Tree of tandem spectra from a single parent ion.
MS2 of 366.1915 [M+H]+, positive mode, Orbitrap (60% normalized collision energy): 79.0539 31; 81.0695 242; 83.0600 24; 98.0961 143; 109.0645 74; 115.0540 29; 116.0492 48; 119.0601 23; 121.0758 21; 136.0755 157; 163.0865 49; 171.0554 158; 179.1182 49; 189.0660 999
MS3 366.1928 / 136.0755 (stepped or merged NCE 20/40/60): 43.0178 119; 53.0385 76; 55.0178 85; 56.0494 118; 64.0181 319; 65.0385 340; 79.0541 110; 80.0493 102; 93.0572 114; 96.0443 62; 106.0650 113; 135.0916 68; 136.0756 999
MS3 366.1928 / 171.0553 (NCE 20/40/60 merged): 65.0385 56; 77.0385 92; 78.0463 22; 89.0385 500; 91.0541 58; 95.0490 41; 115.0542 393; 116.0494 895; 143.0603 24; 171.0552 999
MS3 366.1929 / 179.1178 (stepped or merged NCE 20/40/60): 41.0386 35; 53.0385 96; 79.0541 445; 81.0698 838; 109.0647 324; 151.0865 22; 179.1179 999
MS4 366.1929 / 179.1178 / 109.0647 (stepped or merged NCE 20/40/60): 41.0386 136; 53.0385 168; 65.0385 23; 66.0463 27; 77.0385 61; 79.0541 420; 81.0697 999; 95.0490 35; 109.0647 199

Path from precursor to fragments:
C20H24N5O2+, minus C12H14N4O gives C8H10NO+
C20H24N5O2+, minus C10H17N3O gives C10H7N2O+
C20H24N5O2+, minus C10H9N3O gives C10H15N2O+, minus C3H6N2 gives C7H9O+
{"formula": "C20H23N5O2", "smiles": "CCc1noc(C2(NC(=O)c3cc(-c4ccccc4)n[nH]3)CCCCC2)n1", "name": "N-[1-(3-ETHYL-1,2,4-OXADIAZOL-5-YL)CYCLOHEXYL]-3-PHENYL-1H-PYRAZOLE-5-CARBOXAMIDE"}
